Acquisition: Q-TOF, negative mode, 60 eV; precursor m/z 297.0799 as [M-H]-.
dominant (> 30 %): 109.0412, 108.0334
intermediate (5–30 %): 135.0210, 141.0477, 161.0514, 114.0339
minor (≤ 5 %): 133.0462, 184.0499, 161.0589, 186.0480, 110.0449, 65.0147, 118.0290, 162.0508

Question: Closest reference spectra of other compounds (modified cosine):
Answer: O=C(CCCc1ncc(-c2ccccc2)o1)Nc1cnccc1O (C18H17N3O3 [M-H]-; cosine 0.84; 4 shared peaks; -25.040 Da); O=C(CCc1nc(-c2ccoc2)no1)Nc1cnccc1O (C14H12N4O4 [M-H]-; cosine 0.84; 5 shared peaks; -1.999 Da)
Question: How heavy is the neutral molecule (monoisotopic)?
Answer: 298.0866
Question: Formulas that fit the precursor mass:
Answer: C17H15ClN2O (-0.4 ppm), C8H16F5N2O2P (+0.7 ppm), C15H11FN4O2 (+1.9 ppm), C16H20Cl2O (-6.5 ppm), C12H17F3O3S (+7.1 ppm); 45 CHNOPSFCl formulas within 10 ppm
Question: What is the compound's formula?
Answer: C15H11FN4O2
Question: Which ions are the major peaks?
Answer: 135.0210 C6H3N2O2-, 109.0412 C5H5N2O-, 108.0334 C5H4N2O-
Question: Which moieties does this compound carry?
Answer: amide, benzene ring, pyridine, pyrazole, aryl fluoride
Question: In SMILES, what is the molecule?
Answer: O=C(Nc1ccncc1O)c1c[nH]nc1-c1ccccc1F
